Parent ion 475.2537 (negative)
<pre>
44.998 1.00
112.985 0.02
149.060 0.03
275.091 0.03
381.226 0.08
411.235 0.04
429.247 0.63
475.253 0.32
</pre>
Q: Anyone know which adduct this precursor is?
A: [M+HCOO]-
Q: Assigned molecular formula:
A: C22H38O8
Q: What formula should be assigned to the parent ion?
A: C23H39O10-
Q: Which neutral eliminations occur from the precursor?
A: CH2O2 (formic acid from the adduct) to 429.247
Q: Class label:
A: Organic oxygen compounds > Organooxygen compounds > Carbohydrates and carbohydrate conjugates
Q: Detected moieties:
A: alcohol; methoxy; epoxide
Q: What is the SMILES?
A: COC1OC(OC)C(O)(CCC2(C)C(C)CCC3(C)C2CC(O)C(O)C32CO2)C1O
Q: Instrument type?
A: Orbitrap ID-X
Q: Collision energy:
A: NCE 20
